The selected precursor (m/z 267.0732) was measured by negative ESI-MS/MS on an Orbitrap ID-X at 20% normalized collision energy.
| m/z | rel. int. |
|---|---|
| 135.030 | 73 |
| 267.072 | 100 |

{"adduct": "[M-H]-", "candidate_formulas": "C8H14F2N4O2S (-0.3 ppm), C10H12N4O5 (-1.1 ppm), C6H8F4N8 (-1.2 ppm), C10H18ClFN2OS (-2.8 ppm); 14 CHNOPSFCl formulas within 5 ppm", "formula": "C10H12N4O5", "groups": "alcohol, imidazole, pyrimidine", "name": "inosine", "smiles": "O=c1nc[nH]c2c1ncn2C1OC(CO)C(O)C1O", "reported_from": "Homo sapiens, Fritillaria thunbergii, Escherichia coli and 10 more"}
